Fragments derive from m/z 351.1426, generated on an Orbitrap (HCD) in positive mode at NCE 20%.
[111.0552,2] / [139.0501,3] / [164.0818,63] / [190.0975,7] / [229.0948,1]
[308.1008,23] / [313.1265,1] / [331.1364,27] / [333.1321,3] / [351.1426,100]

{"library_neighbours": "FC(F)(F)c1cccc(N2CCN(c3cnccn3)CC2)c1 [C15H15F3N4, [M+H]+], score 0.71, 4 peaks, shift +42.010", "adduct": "[M+H]+", "neutral_mass": "350.1354", "formula": "C17H17F3N4O", "smiles": "Cc1cncc(C(=O)N2CCN(c3cccc(C(F)(F)F)c3)CC2)n1"}
